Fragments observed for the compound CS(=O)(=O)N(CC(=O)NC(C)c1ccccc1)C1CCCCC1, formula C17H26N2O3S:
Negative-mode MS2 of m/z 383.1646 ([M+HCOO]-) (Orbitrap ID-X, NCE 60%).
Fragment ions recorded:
- >30%: 44.9977 78.9854
- 5-30%: 259.1815 63.9619
